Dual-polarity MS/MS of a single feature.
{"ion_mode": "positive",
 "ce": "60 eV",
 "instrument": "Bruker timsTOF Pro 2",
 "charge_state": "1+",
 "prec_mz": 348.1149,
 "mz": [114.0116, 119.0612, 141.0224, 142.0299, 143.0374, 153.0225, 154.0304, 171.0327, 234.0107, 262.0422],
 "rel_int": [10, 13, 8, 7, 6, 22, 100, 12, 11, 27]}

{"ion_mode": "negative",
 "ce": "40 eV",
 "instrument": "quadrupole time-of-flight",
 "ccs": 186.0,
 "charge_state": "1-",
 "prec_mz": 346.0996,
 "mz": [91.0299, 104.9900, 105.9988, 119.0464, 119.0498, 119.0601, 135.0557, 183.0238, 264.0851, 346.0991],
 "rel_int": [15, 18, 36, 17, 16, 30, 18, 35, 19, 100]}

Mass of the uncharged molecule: 347.1076 from 348.1149 as [M+H]+; 347.1069 from 346.0996 as [M-H]-.
{"formula": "C14H22ClN3O3S", "fragments": "from the [M+H]+ precursor, 262.0422 C9H13ClN3O2S+; 234.0107 C7H9ClN3O2S+; 154.0304 C7H8NOS+; 153.0225 C7H6ClN2+; 119.0612 C7H7N2+", "smiles": "CCNc1ncc(S(=O)(=O)N(C)CC2CCCOC2)cc1Cl"}
